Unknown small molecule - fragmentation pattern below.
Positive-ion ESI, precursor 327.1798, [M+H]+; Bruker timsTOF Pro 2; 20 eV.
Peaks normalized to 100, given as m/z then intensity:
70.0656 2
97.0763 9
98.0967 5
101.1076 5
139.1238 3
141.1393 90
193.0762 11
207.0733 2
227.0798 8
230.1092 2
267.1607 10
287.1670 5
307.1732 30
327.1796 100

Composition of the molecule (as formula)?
C16H21F3N4
Can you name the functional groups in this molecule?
tertiary amine, aniline nitrogen, nitrile, benzene ring, piperazine, trifluoromethyl
Deduced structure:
CC(CN1CCN(C)CC1)Nc1cc(C#N)ccc1C(F)(F)F
